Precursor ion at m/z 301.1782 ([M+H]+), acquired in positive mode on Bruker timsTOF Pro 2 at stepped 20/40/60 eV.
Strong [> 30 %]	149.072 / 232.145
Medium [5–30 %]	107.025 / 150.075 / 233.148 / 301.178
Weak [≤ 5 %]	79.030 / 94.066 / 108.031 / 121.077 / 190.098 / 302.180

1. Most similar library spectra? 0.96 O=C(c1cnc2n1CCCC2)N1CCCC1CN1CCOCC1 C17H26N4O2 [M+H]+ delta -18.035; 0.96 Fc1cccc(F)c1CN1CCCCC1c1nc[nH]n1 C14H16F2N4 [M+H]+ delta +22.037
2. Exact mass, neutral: 300.1699
3. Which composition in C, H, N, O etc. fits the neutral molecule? C15H20N6O
4. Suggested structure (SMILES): c1c(C(=O)N2CCCC2Cn2ccnn2)nc2n1CCCC2
5. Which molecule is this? 1-{[(2S)-1-{5H,6H,7H,8H-imidazo[1,2-a]pyridine-2-carbonyl}pyrrolidin-2-yl]methyl}-1H-1,2,3-triazole
